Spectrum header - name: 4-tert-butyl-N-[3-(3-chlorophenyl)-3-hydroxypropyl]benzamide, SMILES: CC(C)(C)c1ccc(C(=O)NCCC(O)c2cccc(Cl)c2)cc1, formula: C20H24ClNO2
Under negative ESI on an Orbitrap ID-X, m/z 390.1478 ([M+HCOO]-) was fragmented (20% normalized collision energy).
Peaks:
44.9978 63
176.1078 7
344.1422 100
